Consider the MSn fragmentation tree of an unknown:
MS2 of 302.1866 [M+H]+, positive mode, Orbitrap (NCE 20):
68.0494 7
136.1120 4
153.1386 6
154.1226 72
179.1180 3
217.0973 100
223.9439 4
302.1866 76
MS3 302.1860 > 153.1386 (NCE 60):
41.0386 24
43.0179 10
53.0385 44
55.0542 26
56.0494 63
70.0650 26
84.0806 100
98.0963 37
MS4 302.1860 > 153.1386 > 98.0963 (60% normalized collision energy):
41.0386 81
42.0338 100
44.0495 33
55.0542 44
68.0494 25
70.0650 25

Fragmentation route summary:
C17H24N3O2+ -(C8H7NO2)-> C9H17N2+ -(C3H5N)-> C6H12N+
What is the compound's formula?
C17H23N3O2
Structure, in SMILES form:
COc1ccc(NC(=O)NCC#CCN2CCCCC2)cc1
